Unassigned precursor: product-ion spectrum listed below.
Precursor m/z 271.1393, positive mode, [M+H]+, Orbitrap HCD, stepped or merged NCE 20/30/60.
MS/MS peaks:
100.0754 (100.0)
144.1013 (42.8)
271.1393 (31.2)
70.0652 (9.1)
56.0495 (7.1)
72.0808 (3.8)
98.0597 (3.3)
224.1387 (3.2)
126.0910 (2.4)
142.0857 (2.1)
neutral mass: 270.1328
precursor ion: C11H19N4O4+
fragments: 144.1013 C7H14NO2+, 100.0754 C5H10NO+, 72.0808 C4H10N+, 70.0652 C4H8N+, 56.0495 C3H6N+
diagnostic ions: 100.0754 = methylene-morpholinium
formula: C11H18N4O4
rdbe: 5
class: Imidazoles
groups: alcohol; tertiary amine; nitro; morpholine; imidazole
smiles: Cc1ncc([N+](=O)[O-])n1CC(O)CN1CCOCC1
name: Morinidazole (R enantiomer)
